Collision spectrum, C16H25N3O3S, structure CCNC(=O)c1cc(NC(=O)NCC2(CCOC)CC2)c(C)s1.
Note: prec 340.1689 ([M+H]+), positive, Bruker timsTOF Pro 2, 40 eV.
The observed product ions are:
{"ions": [[69.070,4,"C5H9+"],[71.049,7,"C4H7O+"],[79.055,19,"C6H7+"],[80.050,3,"C5H6N+"],[81.057,13,"C5H7N+"],[81.070,37,"C6H9+"],[95.086,4,"C7H11+"],[96.081,3,"C6H10N+"],[97.011,3,"C5H5S+"],[98.097,100,"C6H12N+"],[112.022,5,"C5H6NS+"],[114.038,61,"C5H8NS+"],[126.038,8,"C6H8NS+"],[140.018,21,"C6H6NOS+"],[157.044,8,"C6H9N2OS+"],[165.996,30,"C7H4NO2S+"],[183.023,4],[183.058,6,"C8H11N2OS+"],[185.075,19,"C8H13N2OS+"],[211.054,15,"C9H11N2O2S+"]]}
Ion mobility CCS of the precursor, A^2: 186.5
